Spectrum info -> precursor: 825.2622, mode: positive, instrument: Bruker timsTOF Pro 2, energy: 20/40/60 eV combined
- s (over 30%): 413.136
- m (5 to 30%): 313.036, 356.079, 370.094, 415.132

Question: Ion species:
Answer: [2M+H]+
Question: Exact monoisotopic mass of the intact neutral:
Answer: 412.1278
Question: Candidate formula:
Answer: C19H20ClF3N4O
